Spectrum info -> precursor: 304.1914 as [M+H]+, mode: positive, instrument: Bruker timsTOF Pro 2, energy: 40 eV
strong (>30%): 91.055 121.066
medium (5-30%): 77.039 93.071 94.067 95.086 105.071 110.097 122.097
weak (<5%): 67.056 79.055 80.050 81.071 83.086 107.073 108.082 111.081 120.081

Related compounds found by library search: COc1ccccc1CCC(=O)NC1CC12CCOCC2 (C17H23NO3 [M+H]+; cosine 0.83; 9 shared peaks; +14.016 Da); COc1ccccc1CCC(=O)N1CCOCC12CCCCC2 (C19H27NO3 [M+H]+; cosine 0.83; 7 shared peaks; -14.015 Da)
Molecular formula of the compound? C18H25NO3
Annotation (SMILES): CCOC1CC(NC(=O)COc2ccccc2C)C12CCC2
